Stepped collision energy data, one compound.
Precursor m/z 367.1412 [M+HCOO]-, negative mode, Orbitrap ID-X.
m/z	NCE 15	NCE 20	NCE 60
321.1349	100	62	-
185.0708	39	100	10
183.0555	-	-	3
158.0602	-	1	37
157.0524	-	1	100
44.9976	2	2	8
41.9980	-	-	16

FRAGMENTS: 321.1349 C18H17N4O2-; 41.9980 CNO-
FORMULA: C18H18N4O2
SMILES: C(=O)(Cn1cc(-c2ccccc2)ncc1=O)NCCn1cccc1
